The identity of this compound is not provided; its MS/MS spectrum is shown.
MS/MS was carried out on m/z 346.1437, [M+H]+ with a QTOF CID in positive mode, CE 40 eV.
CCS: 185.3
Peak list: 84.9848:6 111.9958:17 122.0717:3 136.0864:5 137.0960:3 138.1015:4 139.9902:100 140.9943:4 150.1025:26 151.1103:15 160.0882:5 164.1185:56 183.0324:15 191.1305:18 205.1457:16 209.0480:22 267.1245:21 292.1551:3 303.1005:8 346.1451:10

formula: C17H20ClN5O
smiles: CC1(c2cc(N3CCN(C(=O)c4ccncc4Cl)CC3)[nH]n2)CC1
